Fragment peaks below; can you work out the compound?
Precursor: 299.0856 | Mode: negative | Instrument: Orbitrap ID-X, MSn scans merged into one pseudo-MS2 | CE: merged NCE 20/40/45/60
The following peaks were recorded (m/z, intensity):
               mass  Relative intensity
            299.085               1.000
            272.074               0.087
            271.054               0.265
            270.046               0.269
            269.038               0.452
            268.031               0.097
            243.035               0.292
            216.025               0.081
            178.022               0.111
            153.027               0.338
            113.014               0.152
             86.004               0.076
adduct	[M-H]-
formula	C14H10F2N6
name	Cruzain-IN-1
smiles	CCn1cnc2c(Nc3cc(F)cc(F)c3)nc(C#N)nc21
